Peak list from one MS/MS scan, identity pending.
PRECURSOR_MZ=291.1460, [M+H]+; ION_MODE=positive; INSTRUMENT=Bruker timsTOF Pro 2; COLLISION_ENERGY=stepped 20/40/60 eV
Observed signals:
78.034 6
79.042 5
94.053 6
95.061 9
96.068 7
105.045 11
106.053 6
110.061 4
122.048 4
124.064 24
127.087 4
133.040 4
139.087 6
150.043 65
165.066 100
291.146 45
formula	C14H18N4O3
smiles	Cc1noc(CC)c1NC(=O)Nc1cc(C)cnc1OC
name	3-(5-ethyl-3-methyl-1,2-oxazol-4-yl)-1-(2-methoxy-5-methylpyridin-3-yl)urea
